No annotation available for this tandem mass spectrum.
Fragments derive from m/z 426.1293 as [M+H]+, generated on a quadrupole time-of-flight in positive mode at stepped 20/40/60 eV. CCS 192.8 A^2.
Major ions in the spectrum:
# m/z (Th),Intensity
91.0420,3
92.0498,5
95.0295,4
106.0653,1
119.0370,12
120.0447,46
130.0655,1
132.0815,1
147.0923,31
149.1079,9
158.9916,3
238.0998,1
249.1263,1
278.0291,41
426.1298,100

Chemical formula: C22H20FN3O3S
Can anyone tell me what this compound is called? 4-fluoro-N-{4-[2-(pyridin-3-yl)pyrrolidine-1-carbonyl]phenyl}benzene-1-sulfonamide
Which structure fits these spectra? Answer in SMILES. O=C(c1ccc(NS(=O)(=O)c2ccc(F)cc2)cc1)N1CCCC1c1cccnc1
